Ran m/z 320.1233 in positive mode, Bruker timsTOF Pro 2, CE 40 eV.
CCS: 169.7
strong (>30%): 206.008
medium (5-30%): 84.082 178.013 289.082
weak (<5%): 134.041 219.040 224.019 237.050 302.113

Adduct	[M+H]+
Neutral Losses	CH5N (methylamine) to 289.082
Formula	C16H18FN3OS
Smiles	CNC1CCCN(C(=O)c2csc(-c3ccccc3F)n2)C1
